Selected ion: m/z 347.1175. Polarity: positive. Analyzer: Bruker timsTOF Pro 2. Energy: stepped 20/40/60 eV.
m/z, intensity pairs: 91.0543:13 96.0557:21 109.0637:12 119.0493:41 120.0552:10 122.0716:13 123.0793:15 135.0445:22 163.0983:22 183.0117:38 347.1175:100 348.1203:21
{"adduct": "[M+H]+", "formula": "C16H18N4O3S", "rdbe": "10", "groups": "sulfonamide; benzene ring; piperazine", "smiles": "O=S(=O)(c1ccc2c(c1)CCO2)N1CCN(c2cnccn2)CC1"}
